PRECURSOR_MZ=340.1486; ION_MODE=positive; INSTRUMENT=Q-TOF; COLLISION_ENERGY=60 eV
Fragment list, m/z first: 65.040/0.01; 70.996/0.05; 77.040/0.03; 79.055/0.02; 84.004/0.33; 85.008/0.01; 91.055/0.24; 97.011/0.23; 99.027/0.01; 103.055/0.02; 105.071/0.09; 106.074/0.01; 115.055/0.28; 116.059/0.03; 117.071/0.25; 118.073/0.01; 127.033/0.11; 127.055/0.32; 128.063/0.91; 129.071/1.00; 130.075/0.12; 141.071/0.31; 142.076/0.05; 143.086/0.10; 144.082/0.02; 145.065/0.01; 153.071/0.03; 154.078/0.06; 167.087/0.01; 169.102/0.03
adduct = [M+H]+
formula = C19H21N3OS
smiles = O=C(NC1C2CCC1Cc1ccccc1C2)c1snnc1C1CC1
